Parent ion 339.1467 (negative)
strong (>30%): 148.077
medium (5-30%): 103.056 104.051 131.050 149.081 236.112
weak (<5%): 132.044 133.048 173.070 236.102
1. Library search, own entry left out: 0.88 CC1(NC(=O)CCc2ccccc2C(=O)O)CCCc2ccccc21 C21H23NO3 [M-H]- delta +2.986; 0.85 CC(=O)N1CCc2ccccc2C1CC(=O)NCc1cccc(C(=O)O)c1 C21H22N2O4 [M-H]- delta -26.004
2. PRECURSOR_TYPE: [M-H]-
3. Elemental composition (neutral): C18H20N4O3
4. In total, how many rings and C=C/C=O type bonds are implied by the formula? 11
5. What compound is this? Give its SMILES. O=C(N)C(NC(=O)CC(NC(N)=O)c1ccccc1)c1ccccc1
6. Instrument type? Bruker timsTOF Pro 2
7. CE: 40 eV
8. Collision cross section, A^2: 182.5
